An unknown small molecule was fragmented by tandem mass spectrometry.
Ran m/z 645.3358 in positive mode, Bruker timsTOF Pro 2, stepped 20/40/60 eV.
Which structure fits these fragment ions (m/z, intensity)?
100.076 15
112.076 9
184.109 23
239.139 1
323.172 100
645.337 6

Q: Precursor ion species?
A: [2M+H]+
Q: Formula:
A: C15H22N4O4
Q: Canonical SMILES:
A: COC1CC(c2nc(C)no2)N(C(=O)C2CC(C)CC(=O)N2)C1
